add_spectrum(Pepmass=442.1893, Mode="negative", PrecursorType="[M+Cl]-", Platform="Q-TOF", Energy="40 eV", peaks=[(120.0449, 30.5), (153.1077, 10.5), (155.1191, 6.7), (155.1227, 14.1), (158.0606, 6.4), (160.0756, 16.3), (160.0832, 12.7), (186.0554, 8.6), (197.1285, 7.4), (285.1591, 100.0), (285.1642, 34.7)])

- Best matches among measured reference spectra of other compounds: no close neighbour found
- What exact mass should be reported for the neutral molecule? 407.2209
- Candidate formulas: C19H30ClN7O (-0.3 ppm), C24H29N3O3 (-2.4 ppm), C18H34ClN3O5 (+2.9 ppm), C16H30FN5O6 (+4.6 ppm); 65 CHNOPSFCl formulas within 10 ppm
- Empirical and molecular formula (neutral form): C24H29N3O3
- What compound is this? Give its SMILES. O=C(CC(NC(=O)c1ccccc1)c1ccccc1)NCC(=O)NC1CCCCC1
